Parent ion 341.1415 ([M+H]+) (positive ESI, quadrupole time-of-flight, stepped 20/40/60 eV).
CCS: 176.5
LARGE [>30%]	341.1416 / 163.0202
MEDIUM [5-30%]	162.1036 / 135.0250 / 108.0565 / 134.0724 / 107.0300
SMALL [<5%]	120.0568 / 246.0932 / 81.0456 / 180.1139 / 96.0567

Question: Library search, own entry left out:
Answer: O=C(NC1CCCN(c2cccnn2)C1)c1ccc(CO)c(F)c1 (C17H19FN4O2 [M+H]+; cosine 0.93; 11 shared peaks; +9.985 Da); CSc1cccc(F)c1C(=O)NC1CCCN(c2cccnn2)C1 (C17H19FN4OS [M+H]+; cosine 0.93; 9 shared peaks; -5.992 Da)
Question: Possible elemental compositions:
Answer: C12H22ClF5N2O (+0.4 ppm), C18H17FN4O2 (+2.0 ppm), C15H23F3O3S (+6.5 ppm), C13H15F3N8 (-8.7 ppm), C9H21ClN8O4 (-9.4 ppm); 63 CHNOPSFCl formulas within 10 ppm
Question: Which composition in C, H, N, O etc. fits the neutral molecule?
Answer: C18H17FN4O2
Question: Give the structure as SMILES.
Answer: O=C(NC1CCCN(c2cccnn2)C1)c1cc(F)cc2ccoc12
